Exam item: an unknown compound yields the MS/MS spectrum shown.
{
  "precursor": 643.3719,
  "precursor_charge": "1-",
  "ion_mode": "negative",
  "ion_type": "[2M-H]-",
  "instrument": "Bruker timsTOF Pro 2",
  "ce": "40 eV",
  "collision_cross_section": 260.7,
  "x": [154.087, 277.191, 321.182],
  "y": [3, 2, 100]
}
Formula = C17H26N2O4
Smiles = CC(NC(=O)C1CCCC1)C(=O)N1CCC2(CC1)CC2C(=O)O
Name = 6-[2-(cyclopentylformamido)propanoyl]-6-azaspiro[2.5]octane-1-carboxylic acid
